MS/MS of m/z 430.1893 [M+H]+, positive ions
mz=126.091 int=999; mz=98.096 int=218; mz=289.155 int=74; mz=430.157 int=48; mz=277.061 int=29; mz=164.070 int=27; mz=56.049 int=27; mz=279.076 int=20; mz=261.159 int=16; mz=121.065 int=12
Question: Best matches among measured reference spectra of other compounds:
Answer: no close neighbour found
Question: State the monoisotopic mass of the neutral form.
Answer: 429.1819
Question: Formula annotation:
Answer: C23H28ClN3O3
Question: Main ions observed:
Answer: 289.155 C16H21N2O3+, 126.091 C7H12NO+, 98.096 C6H12N+
Question: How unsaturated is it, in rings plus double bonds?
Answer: 11
Question: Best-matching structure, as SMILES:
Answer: COc1cccc(CNC(=O)C2(C)CCN(C(=O)Nc3ccc(C)c(Cl)c3)CC2)c1
Question: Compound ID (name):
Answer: N1-(3-CHLORO-4-METHYLPHENYL)-N4-[(3-METHOXYPHENYL)METHYL]-4-METHYLPIPERIDINE-1,4-DICARBOXAMIDE
Question: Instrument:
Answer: Orbitrap ID-X
Question: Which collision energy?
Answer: stepped or merged NCE 20/30/60
